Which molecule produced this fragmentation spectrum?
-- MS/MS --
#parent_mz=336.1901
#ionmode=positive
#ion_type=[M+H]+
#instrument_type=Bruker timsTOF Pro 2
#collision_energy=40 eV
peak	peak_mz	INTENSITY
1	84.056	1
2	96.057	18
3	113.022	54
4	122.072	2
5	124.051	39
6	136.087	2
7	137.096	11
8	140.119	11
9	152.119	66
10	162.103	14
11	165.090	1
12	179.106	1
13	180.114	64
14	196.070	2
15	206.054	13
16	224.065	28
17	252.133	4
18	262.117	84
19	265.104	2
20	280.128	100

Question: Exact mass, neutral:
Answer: 335.1821
Question: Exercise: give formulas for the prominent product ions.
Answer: 280.128 C11H17F3N3O2+; 262.117 C11H15F3N3O+; 224.065 C7H9F3N3O2+; 206.054 C7H7F3N3O+; 113.022 C3H4F3O+
Question: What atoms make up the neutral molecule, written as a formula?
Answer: C15H24F3N3O2
Question: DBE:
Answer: 4
Question: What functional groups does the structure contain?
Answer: amide, pyrazole, trifluoromethyl
Question: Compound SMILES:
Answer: CC(C)(C)c1cc(NC(=O)COCC(F)(F)F)n(C(C)(C)C)n1
Question: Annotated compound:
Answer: N-(1,3-di-tert-butyl-1H-pyrazol-5-yl)-2-(2,2,2-trifluoroethoxy)acetamide
